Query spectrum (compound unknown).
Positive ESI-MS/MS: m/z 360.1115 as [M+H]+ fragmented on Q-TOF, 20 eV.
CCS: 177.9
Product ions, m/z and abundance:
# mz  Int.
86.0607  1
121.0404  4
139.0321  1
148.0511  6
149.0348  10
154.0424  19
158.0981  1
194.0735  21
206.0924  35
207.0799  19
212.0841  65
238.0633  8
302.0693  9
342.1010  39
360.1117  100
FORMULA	C18H18ClN3O3
SMILES	Cc1onc(CC(=O)N2CC(c3ccccc3Cl)OCC2C)c1C#N
